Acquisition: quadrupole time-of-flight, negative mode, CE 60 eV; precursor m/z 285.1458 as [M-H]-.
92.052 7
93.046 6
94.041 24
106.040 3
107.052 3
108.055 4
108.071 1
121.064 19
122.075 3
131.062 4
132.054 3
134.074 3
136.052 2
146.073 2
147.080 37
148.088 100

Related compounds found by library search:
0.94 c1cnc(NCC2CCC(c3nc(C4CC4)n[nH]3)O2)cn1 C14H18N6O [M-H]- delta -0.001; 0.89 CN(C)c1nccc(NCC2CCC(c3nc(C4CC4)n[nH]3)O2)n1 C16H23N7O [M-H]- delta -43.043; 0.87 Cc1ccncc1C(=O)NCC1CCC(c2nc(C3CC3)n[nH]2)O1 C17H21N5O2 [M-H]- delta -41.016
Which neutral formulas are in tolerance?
C13H22N2O5 (+0.7 ppm), C14H18N6O (-4.0 ppm), C11H21F3N2O3 (+9.3 ppm); 18 CHNOPSFCl formulas within 10 ppm
Proposed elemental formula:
C14H18N6O
PRECURSOR_FORMULA:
C14H17N6O-
Assigned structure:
C1CC(c2nc(C3CC3)n[nH]2)OC1CNc1ncccn1
